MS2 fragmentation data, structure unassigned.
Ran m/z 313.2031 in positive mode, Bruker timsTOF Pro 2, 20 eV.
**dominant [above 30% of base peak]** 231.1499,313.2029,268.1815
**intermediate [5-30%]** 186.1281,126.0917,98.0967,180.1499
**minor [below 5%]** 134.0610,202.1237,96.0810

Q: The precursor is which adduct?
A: [M+H]+
Q: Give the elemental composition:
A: C18H24N4O
Q: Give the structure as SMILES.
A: Cc1cnn(CC2CCCCN2C(C(N)=O)c2ccccc2)c1
